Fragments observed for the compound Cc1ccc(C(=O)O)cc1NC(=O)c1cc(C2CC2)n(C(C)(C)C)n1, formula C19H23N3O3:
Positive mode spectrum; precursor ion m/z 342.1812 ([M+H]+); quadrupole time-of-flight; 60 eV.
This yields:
strong (>30%): 77.039 [C6H5+] 106.066 [C7H8N+] 135.056 [C7H7N2O+]
medium (5-30%): 79.055 [C6H7+] 134.061 [C8H8NO+]
weak (<5%): 80.050
Ion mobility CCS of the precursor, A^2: 185.0
